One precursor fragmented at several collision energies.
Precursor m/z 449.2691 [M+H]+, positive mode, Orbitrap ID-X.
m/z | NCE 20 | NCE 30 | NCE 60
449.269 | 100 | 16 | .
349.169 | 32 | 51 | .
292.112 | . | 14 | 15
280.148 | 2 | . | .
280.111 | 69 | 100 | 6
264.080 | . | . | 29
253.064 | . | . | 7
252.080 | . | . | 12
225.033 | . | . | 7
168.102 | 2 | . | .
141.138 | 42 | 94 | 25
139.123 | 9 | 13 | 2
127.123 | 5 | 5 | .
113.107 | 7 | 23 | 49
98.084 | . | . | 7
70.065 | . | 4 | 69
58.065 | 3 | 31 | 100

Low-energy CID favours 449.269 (C22H37N6O2S+), whereas high-energy CID favours 58.065 (C3H8N+).
Main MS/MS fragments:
349.169 C17H25N4O2S+, 292.112 C14H18N3O2S+, 280.111 C13H18N3O2S+, 264.080 C12H14N3O2S+, 252.080 C11H14N3O2S+, 141.138 C8H17N2+, 139.123 C8H15N2+, 113.107 C6H13N2+
Top-ranked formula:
C22H36N6O2S
In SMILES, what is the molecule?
CCOC(=O)c1sc2nc(CN(C)C)nc(N(C)CCCN3CCN(C)CC3)c2c1C
